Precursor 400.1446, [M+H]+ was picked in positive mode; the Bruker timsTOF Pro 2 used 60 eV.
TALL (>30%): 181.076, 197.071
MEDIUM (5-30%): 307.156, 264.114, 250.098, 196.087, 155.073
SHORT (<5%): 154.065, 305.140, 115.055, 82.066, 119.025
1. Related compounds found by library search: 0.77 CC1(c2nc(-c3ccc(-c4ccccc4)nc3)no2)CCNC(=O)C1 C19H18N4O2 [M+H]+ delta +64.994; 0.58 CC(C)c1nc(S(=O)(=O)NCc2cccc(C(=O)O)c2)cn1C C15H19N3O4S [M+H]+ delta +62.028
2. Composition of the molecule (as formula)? C19H21N5O3S
3. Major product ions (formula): 307.156 C18H19N4O+, 305.140 C18H17N4O+, 264.114 C16H14N3O+, 250.098 C15H12N3O+, 197.071 C12H9N2O+, 196.087 C12H10N3+, 154.065 C11H8N+, 82.066 C5H8N+
4. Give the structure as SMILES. CNS(=O)(=O)N1CCC(c2nc(-c3ccc(-c4ccccc4)nc3)no2)CC1
